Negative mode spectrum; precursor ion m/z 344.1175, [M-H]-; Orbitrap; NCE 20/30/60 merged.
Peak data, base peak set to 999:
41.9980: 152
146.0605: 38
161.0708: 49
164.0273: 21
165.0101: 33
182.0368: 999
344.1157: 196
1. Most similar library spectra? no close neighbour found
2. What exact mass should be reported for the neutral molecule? 345.1244
3. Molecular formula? C18H20ClN3O2
4. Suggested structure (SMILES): Cn1nc2c(cc1=O)CC(NC(=O)CCc1cccc(Cl)c1)CC2
